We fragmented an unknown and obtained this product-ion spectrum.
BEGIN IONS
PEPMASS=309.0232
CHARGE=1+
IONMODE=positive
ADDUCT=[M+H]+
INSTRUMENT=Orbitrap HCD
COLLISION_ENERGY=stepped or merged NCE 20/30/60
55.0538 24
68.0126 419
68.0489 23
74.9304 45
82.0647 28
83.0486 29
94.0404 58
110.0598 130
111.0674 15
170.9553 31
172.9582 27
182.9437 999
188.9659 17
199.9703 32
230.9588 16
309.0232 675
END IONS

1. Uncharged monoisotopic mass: 308.0160
2. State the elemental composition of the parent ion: C13H14BrN2O2+
3. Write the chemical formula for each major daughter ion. 182.9437 C7H4BrO+; 110.0598 C6H8NO+; 68.0126 C3H2NO+
4. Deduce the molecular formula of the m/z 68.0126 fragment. C3H2NO+
5. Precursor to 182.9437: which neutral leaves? C6H10N2O
6. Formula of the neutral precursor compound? C13H13BrN2O2
7. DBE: 8
8. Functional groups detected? amide, ketone, benzene ring, aryl bromide
9. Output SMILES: C1CC(=O)C=C(NNC(=O)c2ccccc2Br)C1
